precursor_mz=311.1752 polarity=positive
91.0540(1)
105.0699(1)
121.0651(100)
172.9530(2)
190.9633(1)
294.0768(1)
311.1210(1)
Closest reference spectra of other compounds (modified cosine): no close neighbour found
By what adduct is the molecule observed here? [M+H]+
Q: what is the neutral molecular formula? C19H22N2O2
What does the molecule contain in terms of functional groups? methoxy, tertiary amine, benzene ring, pyridine, piperidine
Which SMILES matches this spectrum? COc1ccc(CN2CC3CC(C2)c2cccc(=O)n2C3)cc1
Which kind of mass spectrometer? Orbitrap ID-X
Energy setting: 30% (normalized)
